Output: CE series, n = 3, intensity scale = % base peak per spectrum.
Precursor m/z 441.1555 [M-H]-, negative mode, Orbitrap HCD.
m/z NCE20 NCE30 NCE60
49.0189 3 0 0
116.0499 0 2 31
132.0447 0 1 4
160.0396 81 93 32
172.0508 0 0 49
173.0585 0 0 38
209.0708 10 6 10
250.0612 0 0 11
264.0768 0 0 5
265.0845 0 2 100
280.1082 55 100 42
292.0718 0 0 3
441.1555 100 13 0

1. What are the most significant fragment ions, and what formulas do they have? 280.1082 C16H14N3O2-, 160.0396 C9H6NO2-, 116.0499 C8H6N-
2. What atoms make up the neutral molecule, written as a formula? C25H22N4O4
3. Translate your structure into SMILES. COc1ccc(-n2c(C)nc3ccc(NC(=O)CNC(=O)c4ccccc4)cc3c2=O)cc1
